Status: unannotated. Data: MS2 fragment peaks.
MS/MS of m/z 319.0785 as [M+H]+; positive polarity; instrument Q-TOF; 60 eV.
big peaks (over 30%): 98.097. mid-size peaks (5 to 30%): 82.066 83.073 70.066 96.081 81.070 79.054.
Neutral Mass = 318.0708
Precursor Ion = C12H19N2O4S2+
Fragments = 98.097 C6H12N+; 96.081 C6H10N+; 83.073 C5H9N+; 82.066 C5H8N+; 81.070 C6H9+; 79.054 C6H7+; 70.066 C4H8N+
Formula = C12H18N2O4S2
Rdbe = 5
Groups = ester; methoxy; secondary amine; sulfonamide; piperidine; thiophene
Smiles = C1(NS(=O)(=O)c2ccc(C(=O)OC)s2)CCCNC1C
